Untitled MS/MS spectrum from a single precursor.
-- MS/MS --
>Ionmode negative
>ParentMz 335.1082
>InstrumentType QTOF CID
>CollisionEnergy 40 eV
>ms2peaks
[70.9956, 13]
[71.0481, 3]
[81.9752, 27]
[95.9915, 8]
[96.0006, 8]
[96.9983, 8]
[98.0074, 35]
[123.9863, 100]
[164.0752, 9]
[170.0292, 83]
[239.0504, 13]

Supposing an [M-H]- ion, M works out to 335.1082 + 1.0073 = 336.1155 Da.
Note: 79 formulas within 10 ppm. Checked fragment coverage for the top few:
C13H21FN2O5S -0.1 ppm, 97%
C9H20N8O2S2 +1.2 ppm, 97%
C13H19ClF2N4O2 -2.9 ppm, 96%
C16H20N2O4S +3.3 ppm, 99%
C14H22F2N2OS2 +3.9 ppm, 97%
Tie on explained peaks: C16H20N2O4S vs C9H20N8O2S2. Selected C16H20N2O4S at +3.3 ppm, RDBE 8.
Annotated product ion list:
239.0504 C10H11N2O3S-, loss of C6H8O
170.0292 C7H8NO2S-, loss of C9H11NO2
123.9863 C5H2NOS-, loss of C11H17NO3
98.0074 C4H4NS-, loss of C12H15NO4
95.9915 C4H2NS-, loss of C12H17NO4
Substructure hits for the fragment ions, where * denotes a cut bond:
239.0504 *C(=O)NC(C)c1nc(C)c(C(=O)OCC)s1
170.0292 *c1nc(C)c(C(=O)OCC)s1
123.9863 *C(=O)c1sc(*)nc1C
98.0074 *c1nc(C)c(*)s1
Correct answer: c1(C)nc(C(C)NC(=O)c2ccc(CC)o2)sc1C(=O)OCC with formula C16H20N2O4S
